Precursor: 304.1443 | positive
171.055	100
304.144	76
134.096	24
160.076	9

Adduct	[M+H]+
Candidate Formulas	C19H17N3O (-0.5 ppm), C11H19ClFN7 (-1.4 ppm), C11H21N5O3S (+1.7 ppm), C16H18FN3O2 (-4.2 ppm), C7H20F2N7O2P (-4.6 ppm); 14 CHNOPSFCl formulas within 5 ppm
Formula	C19H17N3O
Name	3-methyl-1-(3-phenyl-1H-pyrazole-4-carbonyl)-2,3-dihydro-1H-indole
Smiles	CC1CN(C(=O)c2cn[nH]c2-c2ccccc2)c2ccccc21
Instrument	Orbitrap ID-X
Collision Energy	NCE 20
